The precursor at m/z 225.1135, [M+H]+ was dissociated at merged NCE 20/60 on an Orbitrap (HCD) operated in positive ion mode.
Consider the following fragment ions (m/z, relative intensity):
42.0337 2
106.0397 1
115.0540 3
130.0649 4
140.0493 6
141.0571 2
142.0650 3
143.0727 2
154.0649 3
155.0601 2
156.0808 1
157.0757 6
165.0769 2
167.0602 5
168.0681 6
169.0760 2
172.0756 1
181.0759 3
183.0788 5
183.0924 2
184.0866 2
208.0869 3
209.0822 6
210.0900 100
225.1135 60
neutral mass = 224.1062
precursor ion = C13H13N4+
fragments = 210.0900 C12H10N4+, 209.0822 C12H9N4+, 208.0869 C13H10N3+
neutral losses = CH3 (a methyl radical) to 210.0900; H3N (ammonia) to 208.0869
formula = C13H12N4
rdbe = 10
class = Organoheterocyclic compounds / Imidazopyridines
groups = benzene ring, pyridine, imidazole
name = PhIP
smiles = Cn1c(N)nc2ncc(-c3ccccc3)cc21
